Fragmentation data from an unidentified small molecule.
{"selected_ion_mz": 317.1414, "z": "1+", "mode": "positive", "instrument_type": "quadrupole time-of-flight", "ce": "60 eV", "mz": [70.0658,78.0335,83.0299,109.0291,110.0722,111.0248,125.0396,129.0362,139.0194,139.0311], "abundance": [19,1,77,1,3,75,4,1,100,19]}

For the [M+H]+ case the neutral comes to 317.1414 - 1.0073 = 316.1341 Da.
Formula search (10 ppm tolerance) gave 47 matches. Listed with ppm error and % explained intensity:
C9H17FN10S -0.4 ppm, 100%
C16H17FN4O2 +1.8 ppm, 100%
C13H18F2N4O3 -1.8 ppm, 100%
Fragments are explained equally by C16H17FN4O2 and C9H17FN10S; identified formula C16H17FN4O2 (+1.8 ppm, RDBE 10).
Product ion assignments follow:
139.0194 C7H4FO2+, loss of C9H14N4
125.0396 C7H6FO+, loss of C9H12N4O
111.0248 C6H4FO+, loss of C10H14N4O
83.0299 C5H4F+, loss of C11H14N4O2
70.0658 C4H8N+, loss of C12H10FN3O2; pyrrolinium (proline/pyrrolidine immonium)
Candidate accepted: O=C(c1ccc(O)c(F)c1)N1CCC(n2cc(C3CC3)nn2)C1, C16H17FN4O2.
